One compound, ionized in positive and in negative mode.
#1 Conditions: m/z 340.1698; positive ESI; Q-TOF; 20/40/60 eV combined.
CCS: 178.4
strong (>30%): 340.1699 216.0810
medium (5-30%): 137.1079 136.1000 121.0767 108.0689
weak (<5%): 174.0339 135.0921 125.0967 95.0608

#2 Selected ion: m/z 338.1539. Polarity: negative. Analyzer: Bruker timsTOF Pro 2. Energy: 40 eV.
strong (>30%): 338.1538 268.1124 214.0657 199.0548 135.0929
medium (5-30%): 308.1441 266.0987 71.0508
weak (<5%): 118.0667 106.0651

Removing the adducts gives 339.1625 from 340.1698 as [M+H]+, 339.1612 from 338.1539 as [M-H]-.
- Molecular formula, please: C16H25N3O3S
- Which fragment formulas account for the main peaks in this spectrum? from the [M+H]+ precursor, 137.1079 C8H13N2+; 136.1000 C8H12N2+; 135.0921 C8H11N2+; 121.0767 C7H9N2+; 108.0689 C6H8N2+
- Structural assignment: Cn1nc2c(c1S(=O)(=O)NC1C3CCOC3C1(C)C)CCCC2
